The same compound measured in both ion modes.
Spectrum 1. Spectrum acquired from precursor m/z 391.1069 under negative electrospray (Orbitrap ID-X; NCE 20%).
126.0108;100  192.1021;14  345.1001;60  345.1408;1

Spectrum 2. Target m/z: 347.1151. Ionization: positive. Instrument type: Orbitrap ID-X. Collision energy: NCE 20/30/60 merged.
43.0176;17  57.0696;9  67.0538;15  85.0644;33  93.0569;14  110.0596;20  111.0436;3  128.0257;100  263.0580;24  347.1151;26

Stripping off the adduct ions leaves 346.1087 from 391.1069 as [M+HCOO]-, 346.1078 from 347.1151 as [M+H]+.
Formula	C18H19ClN2O3
Fragments	from the [M+H]+ precursor, 263.0580 C13H12ClN2O2+, 128.0257 C6H7ClN+, 110.0596 C6H8NO+, 85.0644 C5H9O+, 43.0176 C2H3O+
Smiles	O=C(Nc1ccc(Cl)cc1)Nc1cccc(OCC2CCCO2)c1
